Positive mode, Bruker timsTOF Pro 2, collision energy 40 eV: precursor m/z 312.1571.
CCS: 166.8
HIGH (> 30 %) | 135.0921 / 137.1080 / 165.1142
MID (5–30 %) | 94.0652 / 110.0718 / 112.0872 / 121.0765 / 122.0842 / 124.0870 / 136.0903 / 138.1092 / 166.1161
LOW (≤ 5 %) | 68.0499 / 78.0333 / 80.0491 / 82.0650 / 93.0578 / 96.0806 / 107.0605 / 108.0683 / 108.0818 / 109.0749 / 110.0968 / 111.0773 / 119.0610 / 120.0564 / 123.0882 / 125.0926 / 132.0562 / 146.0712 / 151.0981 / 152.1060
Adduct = [M+H]+
Neutral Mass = 311.1495
Precursor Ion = C15H18N7O+
Fragments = 165.1142 C8H13N4+; 122.0842 C7H10N2+; 121.0765 C7H9N2+
Formula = C15H17N7O
Rdbe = 11
Groups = tertiary amine, pyridine
Smiles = CCc1nnc2n1CCN(Cc1nc(-c3cccnc3)no1)C2
